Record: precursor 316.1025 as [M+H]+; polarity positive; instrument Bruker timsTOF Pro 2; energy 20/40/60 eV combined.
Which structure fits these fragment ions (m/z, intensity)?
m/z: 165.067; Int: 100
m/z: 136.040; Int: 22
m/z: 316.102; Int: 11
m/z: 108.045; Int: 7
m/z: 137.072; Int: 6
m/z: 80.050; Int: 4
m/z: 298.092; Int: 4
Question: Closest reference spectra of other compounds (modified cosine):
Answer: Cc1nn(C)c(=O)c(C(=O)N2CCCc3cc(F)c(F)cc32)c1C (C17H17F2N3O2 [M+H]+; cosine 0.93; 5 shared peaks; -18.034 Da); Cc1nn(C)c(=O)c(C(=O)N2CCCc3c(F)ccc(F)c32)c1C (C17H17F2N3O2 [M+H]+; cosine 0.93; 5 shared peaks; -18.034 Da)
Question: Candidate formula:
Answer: C12H12F3N5O2
Question: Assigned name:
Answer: 2,5,6-trimethyl-3-oxo-N-[3-(trifluoromethyl)-1H-pyrazol-5-yl]-2,3-dihydropyridazine-4-carboxamide
Question: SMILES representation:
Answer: Cn1nc(C)c(C)c(C(=O)Nc2cc(C(F)(F)F)n[nH]2)c1=O
